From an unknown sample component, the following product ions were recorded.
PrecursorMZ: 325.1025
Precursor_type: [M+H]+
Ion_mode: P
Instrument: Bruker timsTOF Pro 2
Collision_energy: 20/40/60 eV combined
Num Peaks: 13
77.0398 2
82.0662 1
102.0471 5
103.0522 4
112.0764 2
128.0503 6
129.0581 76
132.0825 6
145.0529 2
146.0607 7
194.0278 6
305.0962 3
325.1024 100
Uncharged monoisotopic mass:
324.0944
What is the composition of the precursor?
C15H18FN2O3S+
Major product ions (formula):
194.0278 C6H9FNO3S+, 132.0825 C6H11FNO+, 102.0471 C5H7FO+
Peak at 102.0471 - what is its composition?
C5H7FO+
What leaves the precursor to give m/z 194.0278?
C9H9N
Molecular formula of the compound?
C15H17FN2O3S
Equivalents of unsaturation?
8
Detected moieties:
alcohol; sulfonamide; benzene ring; pyridine; piperidine
Proposed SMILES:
O=S(=O)(c1cccc2ncccc12)N1CCCC(F)(CO)C1
